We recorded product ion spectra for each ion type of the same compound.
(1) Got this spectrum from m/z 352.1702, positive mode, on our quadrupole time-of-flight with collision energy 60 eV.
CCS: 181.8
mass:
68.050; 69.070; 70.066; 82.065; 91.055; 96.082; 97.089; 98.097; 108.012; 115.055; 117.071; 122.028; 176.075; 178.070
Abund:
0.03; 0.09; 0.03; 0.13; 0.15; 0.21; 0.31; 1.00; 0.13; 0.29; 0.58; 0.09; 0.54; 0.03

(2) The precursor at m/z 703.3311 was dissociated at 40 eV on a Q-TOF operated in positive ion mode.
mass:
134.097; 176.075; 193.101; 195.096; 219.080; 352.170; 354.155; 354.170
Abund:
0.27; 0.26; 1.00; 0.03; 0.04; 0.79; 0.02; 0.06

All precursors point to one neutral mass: 351.1629 from 352.1702 as [M+H]+; 351.1619 from 703.3311 as [2M+H]+.
Formula: C17H25N3O3S
Top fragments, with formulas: from the [2M+H]+ precursor, 219.080 C8H15N2O3S+, 176.075 C7H14NO2S+, 134.097 C9H12N+
Which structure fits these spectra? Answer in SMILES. CS(=O)(=O)N1CCC(CNC(=O)NC2Cc3ccccc3C2)CC1
